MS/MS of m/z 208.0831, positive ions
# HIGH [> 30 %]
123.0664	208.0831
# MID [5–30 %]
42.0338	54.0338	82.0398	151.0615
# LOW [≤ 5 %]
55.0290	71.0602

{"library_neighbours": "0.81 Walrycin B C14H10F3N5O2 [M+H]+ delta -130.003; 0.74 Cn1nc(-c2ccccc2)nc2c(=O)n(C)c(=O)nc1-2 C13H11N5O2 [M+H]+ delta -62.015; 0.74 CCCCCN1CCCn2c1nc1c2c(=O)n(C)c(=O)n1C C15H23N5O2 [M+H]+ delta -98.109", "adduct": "[M+H]+", "formula": "C8H9N5O2", "class": "Organoheterocyclic compounds > Diazines > Pyrimidines and pyrimidine derivatives", "smiles": "Cc1nc2c(=O)n(C)c(=O)nc-2n(C)n1", "name": "3-Methyltoxoflavin", "instrument": "Orbitrap ID-X, MSn scans merged into one pseudo-MS2", "collision_energy": "stepped or merged NCE 20/40/45/60"}
